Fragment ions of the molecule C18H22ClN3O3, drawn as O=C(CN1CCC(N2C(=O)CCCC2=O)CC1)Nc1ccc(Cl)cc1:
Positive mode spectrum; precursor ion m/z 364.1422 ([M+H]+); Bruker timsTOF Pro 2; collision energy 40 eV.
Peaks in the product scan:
strong (>30%): 209.129 [C11H17N2O2+] 166.087 [C9H12NO2+]
medium (5-30%): 180.102 [C10H14NO2+] 96.082 [C6H10N+]
weak (<5%): 152.071 [C8H10NO2+] 138.092 [C8H12NO+]
